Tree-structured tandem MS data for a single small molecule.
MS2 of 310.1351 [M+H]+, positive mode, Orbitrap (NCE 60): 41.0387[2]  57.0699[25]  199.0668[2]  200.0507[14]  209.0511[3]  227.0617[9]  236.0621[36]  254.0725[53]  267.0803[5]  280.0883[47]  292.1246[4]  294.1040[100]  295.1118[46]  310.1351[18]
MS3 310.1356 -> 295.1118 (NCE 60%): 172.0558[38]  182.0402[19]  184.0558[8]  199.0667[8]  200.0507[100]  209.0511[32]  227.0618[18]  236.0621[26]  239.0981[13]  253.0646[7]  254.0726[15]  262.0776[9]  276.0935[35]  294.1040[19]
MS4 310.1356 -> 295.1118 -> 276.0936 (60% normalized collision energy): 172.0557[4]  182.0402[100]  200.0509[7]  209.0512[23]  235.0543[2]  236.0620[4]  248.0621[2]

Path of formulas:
C18H17FN3O+ -(CH3)-> C17H14FN3O+ -(H3O)-> C17H11FN3+
Formula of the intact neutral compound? C18H16FN3O
Which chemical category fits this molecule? Isoquinolones and derivatives
Translate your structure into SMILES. CC(C)(C)c1nc2c3cc[nH]c(=O)c3c3cc(F)ccc3c2[nH]1
Identify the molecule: Pyridone 6
